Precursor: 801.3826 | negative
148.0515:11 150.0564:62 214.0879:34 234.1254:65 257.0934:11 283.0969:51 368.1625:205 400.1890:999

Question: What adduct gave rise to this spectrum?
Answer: [2M-H]-
Question: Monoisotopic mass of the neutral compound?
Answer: 401.1951
Question: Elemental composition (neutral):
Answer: C21H27N3O5
Question: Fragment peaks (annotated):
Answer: 400.1890 C21H26N3O5-, 368.1625 C20H22N3O4-, 234.1254 C12H16N3O2-, 214.0879 C13H12NO2-, 150.0564 C8H8NO2-
Question: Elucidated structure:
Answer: COC1(c2nc(C3CCOCC3)no2)CCN(C(=O)c2cc(C)ccc2O)CC1
Question: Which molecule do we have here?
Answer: 2-{4-methoxy-4-[3-(oxan-4-yl)-1,2,4-oxadiazol-5-yl]piperidine-1-carbonyl}-4-methylphenol
Question: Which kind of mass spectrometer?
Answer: Bruker timsTOF Pro 2
Question: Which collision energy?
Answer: 20/40/60 eV combined
Question: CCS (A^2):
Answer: 281.1
